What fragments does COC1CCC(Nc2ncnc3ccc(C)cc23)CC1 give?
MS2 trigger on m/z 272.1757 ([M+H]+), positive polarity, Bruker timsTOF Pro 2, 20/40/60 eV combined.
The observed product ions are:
      m/z        RA Annotation
  79.0551         4     C6H7+
  81.0707         6     C6H9+
  89.0395         7
 116.0502        12
 133.0768         2
 143.0610        35   C9H7N2+
 160.0878        71  C9H10N3+
 240.1504         6 C15H18N3+
 272.1768       100 C16H22N3O+
CCS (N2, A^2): 166.7
